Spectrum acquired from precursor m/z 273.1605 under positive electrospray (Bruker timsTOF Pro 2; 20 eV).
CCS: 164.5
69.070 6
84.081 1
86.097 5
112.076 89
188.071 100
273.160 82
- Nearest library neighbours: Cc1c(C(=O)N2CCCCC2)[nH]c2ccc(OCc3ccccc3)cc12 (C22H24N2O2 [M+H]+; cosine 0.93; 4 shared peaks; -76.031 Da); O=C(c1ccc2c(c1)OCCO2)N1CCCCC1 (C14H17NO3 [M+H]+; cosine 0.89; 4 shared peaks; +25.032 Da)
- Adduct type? [M+H]+
- Formula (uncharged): C16H20N2O2
- Structure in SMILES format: COc1ccc2[nH]c(C)c(C(=O)N3CCCCC3)c2c1
